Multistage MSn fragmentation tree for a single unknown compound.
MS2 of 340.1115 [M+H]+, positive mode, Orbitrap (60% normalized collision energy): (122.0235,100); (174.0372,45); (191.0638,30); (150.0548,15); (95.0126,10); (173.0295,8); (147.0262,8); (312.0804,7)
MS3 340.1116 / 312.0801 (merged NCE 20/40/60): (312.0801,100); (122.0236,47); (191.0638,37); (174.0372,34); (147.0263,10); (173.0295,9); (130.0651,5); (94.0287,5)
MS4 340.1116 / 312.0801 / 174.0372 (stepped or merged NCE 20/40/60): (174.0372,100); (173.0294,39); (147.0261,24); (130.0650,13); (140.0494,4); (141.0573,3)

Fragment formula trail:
C18H18N3O2S+, minus C2H4 gives C16H14N3O2S+, minus C6H6N2O2 gives C10H8NS+
Suggest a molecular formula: C18H17N3O2S. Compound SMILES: CCOc1ccc(C(=O)NCc2cncc(-c3cccs3)c2)cn1.
